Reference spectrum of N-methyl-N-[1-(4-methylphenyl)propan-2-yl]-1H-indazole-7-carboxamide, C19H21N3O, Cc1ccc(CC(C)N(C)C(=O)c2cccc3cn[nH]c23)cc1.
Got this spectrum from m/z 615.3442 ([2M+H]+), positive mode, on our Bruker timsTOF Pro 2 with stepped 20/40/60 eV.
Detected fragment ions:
308.177 999 C19H22N3O+
176.084 173 C9H10N3O+
145.039 106 C8H5N2O+
133.104 249
Ion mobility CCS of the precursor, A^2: 230.2
